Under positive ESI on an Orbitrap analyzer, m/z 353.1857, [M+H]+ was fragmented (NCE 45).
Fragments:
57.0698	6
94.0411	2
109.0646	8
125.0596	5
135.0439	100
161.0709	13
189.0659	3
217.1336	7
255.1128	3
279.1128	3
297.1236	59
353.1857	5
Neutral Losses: C4H8 (butene) to 297.1236
Formula: C21H24N2O3
Smiles: COc1cccc(C(=O)Nc2ccc3c(c2)CCC(=O)N3CC(C)C)c1
